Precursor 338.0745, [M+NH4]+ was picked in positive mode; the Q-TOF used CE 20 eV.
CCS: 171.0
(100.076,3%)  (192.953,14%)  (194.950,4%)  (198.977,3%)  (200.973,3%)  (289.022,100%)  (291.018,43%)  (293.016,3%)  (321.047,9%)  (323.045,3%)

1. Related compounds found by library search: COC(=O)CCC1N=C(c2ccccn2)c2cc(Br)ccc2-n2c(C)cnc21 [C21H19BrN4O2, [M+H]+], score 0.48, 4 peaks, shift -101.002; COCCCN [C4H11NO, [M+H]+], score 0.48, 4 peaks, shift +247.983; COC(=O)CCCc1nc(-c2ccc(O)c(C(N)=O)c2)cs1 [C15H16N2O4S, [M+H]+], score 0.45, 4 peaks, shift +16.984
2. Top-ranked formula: C12H14ClFN2O3S
3. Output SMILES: c1ccc(S(=O)(=O)N(CCC#N)CCOC)c(F)c1Cl
4. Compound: 3-chloro-N-(2-cyanoethyl)-2-fluoro-N-(2-methoxyethyl)benzene-1-sulfonamide
